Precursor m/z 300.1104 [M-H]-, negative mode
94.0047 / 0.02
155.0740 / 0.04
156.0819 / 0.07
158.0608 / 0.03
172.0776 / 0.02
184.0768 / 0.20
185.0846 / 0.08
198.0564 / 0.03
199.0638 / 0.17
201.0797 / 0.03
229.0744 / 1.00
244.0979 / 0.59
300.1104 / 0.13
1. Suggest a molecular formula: C14H15N5O3
2. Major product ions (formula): 201.0797 C12H11NO2-, 199.0638 C12H9NO2-, 198.0564 C12H8NO2-, 185.0846 C12H11NO-, 184.0768 C12H10NO-, 156.0819 C11H10N-, 155.0740 C11H9N-
3. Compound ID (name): methyl 7-(3-methoxyphenyl)-5-methyl-4,7-dihydrotetrazolo[1,5-a]pyrimidine-6-carboxylate
4. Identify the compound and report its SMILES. COC(=O)C1=C(C)Nc2nnnn2C1c1cccc(OC)c1
5. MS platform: Orbitrap ID-X
6. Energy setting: NCE 30
